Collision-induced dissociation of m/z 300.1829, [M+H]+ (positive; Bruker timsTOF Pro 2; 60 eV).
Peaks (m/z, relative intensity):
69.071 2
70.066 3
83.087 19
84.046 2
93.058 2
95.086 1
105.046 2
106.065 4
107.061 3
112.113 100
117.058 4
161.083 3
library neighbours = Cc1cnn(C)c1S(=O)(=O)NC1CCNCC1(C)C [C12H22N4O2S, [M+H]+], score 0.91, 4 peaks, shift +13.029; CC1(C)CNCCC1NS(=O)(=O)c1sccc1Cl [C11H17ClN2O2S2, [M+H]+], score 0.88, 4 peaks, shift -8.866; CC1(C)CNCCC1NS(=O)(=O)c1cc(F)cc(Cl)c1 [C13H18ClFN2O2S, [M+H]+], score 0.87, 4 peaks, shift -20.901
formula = C16H21N5O
precursor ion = C16H22N5O+
diagnostic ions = 70.066 = pyrrolinium (proline/pyrrolidine immonium)
groups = amide; tertiary amine; pyridine; pyrrolidine; pyrazole
smiles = CC1CCC(C)N1CC(=O)Nc1c[nH]nc1-c1ccccn1
